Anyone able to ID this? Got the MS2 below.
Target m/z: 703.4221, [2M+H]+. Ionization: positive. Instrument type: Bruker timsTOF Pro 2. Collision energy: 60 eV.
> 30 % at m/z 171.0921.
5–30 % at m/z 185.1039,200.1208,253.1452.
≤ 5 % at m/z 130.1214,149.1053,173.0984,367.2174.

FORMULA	C20H25N5O
GROUPS	secondary amine, benzene ring, pyrazole
SMILES	Cc1nn(-c2ccccc2)cc1CNCC1CCOC1c1cnn(C)c1
